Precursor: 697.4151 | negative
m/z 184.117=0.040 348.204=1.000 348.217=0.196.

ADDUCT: [2M-H]-
NEUTRAL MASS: 349.2114
FORMULA: C17H27N5O3
FRAGMENTS: 348.204 C17H26N5O3-
INSTRUMENT: Bruker timsTOF Pro 2
COLLISION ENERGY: 40 eV
CCS: 262.5
